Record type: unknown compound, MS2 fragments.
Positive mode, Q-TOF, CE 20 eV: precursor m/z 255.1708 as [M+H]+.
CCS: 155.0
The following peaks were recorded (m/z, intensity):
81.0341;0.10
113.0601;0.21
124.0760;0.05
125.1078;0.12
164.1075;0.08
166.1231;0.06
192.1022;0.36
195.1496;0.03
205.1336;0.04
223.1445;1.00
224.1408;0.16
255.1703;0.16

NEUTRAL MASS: 254.1630
PRECURSOR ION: C13H23N2O3+
FRAGMENTS: 223.1445 C12H19N2O2+, 192.1022 C11H14NO2+, 125.1078 C7H13N2+, 113.0601 C6H9O2+, 81.0341 C5H5O+
FORMULA: C13H22N2O3
GROUPS: amide; methoxy; piperidine
SMILES: C1CC1(COC)C(=O)N1CCCC(C(=O)NC)C1
